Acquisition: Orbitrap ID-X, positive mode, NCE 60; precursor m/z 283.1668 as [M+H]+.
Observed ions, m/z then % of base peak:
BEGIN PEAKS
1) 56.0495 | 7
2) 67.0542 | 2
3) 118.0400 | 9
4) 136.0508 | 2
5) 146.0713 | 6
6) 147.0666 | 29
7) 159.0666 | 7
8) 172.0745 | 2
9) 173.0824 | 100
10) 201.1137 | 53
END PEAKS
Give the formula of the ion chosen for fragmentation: C15H19N6+. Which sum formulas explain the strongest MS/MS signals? 201.1137 C11H13N4+; 173.0824 C9H9N4+; 147.0666 C7H7N4+. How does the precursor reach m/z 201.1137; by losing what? C4H6N2. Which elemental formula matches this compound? C15H18N6. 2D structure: Cc1cnn(C2CCCN(c3ncnc4[nH]ccc34)C2)c1.
